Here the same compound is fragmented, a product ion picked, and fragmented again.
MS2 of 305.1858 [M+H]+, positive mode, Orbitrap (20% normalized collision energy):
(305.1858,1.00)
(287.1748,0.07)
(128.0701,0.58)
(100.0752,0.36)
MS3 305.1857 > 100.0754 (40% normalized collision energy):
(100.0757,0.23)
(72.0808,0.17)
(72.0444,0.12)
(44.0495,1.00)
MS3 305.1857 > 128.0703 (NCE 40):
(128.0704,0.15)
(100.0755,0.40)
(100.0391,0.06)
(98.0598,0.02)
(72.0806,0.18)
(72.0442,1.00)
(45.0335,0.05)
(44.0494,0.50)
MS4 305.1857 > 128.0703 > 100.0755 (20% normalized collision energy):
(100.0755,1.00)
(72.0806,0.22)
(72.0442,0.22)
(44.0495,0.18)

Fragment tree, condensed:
C17H25N2O3+ -(C12H15NO2)-> C5H10NO+
C17H25N2O3+ -(C11H15NO)-> C6H10NO2+ -(CO)-> C5H10NO+
1. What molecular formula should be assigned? C17H24N2O3
2. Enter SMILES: CCN1CCOC(CC(=O)Nc2ccc(C(C)C)cc2)C1=O
